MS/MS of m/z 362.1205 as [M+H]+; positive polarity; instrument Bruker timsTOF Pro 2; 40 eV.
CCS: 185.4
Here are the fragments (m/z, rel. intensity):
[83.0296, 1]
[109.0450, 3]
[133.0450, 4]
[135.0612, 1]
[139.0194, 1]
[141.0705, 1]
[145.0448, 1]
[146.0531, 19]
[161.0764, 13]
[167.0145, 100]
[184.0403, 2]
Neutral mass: 361.1126
Which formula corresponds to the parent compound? C19H17F2NO4
Parent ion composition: C19H18F2NO4+
Hallmark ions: 109.0450 = fluorobenzyl
What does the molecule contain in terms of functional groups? carboxylic acid; amide; benzene ring; aryl fluoride
Q: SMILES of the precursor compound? O=C(O)c1ccc(C(=O)NCC2CCOC2c2ccc(F)cc2)c(F)c1
